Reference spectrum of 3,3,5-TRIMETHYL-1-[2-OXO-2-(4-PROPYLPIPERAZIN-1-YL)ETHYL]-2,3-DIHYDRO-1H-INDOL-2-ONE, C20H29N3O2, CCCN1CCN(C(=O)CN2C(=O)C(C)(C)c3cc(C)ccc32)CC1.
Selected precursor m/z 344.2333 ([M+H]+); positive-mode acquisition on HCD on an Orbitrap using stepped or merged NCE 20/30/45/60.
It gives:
81.045 <2> C4H5N2+ / 129.138 <29> C7H17N2+ / 132.081 <3> C9H10N+ / 145.088 <10> C10H11N+ / 160.112 <100> C11H14N+ / 188.107 <91> C12H14NO+ / 216.102 <12> C13H14NO2+ / 236.187 <5> / 344.232 <83> C20H30N3O2+
